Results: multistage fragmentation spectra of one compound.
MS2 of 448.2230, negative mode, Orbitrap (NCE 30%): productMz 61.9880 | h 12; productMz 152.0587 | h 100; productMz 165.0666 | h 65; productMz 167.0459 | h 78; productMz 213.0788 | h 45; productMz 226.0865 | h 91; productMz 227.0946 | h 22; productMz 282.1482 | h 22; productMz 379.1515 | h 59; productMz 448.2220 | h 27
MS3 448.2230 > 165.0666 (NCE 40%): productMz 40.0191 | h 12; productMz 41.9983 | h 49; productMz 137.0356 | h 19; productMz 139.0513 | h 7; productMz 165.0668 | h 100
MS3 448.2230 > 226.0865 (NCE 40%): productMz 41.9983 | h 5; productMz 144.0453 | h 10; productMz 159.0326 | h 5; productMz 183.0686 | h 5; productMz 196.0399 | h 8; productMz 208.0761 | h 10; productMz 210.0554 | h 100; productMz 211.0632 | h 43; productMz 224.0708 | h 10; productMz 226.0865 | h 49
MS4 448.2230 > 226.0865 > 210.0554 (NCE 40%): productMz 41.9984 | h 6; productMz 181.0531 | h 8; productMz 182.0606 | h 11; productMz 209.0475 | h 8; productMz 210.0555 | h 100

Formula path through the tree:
C26H30N3O4- -(C18H21NO2)-> C8H9N2O2-
C26H30N3O4- -(C12H18N2O2)-> C14H12NO2- -(CH4)-> C13H8NO2-
Q: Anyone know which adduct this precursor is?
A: [M-H]-
Q: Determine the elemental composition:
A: C26H31N3O4
Q: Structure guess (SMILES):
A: C=CC(C)(C)C1(CC2NC(=O)C3CCCN3C2=O)C(=O)Nc2cc3c(cc21)C=CC(C)(C)O3
Q: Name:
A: Asperversiamide H
Q: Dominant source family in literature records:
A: Trichocomaceae
